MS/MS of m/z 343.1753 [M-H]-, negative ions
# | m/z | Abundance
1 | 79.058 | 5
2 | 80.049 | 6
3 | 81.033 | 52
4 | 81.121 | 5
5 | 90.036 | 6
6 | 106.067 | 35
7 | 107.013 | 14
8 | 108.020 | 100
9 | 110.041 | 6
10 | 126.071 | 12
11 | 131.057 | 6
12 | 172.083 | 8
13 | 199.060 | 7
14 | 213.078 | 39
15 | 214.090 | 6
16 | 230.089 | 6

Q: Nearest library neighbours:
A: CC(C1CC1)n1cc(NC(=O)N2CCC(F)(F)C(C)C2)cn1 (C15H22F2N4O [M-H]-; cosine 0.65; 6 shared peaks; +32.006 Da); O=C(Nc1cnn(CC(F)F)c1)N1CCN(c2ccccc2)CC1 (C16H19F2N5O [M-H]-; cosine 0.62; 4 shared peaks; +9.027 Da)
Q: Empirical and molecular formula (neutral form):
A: C16H23F3N4O
Q: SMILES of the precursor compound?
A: CC(C1CC1)n1cc(NC(=O)N2CCC(C(F)(F)F)C2(C)C)cn1
Q: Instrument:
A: Bruker timsTOF Pro 2
Q: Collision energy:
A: 60 eV
Q: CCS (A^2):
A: 186.8
